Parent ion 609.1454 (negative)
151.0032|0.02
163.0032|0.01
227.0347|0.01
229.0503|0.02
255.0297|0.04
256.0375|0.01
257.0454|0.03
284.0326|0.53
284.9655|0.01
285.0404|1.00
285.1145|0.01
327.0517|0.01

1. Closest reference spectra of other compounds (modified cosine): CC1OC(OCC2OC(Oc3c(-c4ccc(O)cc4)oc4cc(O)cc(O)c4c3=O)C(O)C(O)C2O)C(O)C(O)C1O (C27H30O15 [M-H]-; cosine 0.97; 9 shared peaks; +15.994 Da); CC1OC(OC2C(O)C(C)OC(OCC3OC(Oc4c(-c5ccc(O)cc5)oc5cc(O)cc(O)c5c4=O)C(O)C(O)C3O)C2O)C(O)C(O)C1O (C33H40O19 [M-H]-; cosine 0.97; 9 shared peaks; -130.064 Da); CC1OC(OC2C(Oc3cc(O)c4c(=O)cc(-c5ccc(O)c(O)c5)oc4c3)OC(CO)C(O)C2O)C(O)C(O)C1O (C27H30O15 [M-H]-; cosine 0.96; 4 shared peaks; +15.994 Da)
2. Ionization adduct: [M-H]-
3. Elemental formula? C27H30O16
4. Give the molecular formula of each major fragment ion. 285.0404 C15H9O6-, 284.0326 C15H8O6-, 255.0297 C14H7O5-
5. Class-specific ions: 151.0032 = flavonoid A-ring RDA ion (1,3A-)
6. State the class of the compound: Phenylpropanoids and polyketides > Flavonoids
7. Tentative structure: C(O)C1OC(OCC2OC(Oc3c(-c4ccc(O)cc4)oc4cc(O)cc(O)c4c3=O)C(O)C(O)C2O)C(O)C(O)C1O
8. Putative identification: Kaempferol 3-O-gentiobioside
9. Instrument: Orbitrap ID-X
10. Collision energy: 45% (normalized)
